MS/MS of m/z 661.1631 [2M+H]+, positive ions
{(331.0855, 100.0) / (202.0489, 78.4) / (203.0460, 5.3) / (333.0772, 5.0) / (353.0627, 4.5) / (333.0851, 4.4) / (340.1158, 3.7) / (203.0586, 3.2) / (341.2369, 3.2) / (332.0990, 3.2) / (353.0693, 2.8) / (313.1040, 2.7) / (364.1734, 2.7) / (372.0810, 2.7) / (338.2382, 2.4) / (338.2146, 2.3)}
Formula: C15H14N4O3S
Rdbe: 11
Instrument: Bruker timsTOF Pro 2
Collision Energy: 20/40/60 eV combined
Ccs: 251.1
